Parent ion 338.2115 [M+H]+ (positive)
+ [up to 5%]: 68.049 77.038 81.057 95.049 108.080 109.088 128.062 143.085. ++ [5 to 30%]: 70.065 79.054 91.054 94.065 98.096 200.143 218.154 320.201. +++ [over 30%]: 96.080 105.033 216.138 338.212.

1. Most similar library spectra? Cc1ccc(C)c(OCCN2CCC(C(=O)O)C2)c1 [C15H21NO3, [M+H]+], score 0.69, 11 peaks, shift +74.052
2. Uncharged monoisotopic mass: 337.2042
3. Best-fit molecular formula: C22H27NO2
4. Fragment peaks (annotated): 320.201 C22H26NO+, 218.154 C14H20NO+, 216.138 C14H18NO+, 200.143 C14H18N+, 105.033 C7H5O+, 98.096 C6H12N+, 96.080 C6H10N+, 91.054 C7H7+
5. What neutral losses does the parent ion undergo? H2O (water) to 320.201
6. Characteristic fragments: 105.033 = benzoyl; 91.054 = benzyl/tropylium
7. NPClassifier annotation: Alkaloids; Lysine alkaloids
8. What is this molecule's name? lobeline
9. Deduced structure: CN1C(CC(=O)c2ccccc2)CCCC1CC(O)c1ccccc1
10. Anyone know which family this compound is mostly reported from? Campanulaceae
11. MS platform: Orbitrap ID-X
12. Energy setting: stepped or merged NCE 20/30/45/60
